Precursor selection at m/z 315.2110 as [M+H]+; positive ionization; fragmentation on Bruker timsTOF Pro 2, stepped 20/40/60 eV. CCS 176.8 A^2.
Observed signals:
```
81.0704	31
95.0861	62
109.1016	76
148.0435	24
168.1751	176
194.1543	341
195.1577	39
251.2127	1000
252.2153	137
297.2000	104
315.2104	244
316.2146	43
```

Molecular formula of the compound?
C16H30N2O2S
Translate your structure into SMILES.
C1CCN(C(=O)NC(C)CS(C)=O)CCC12CCCCC2
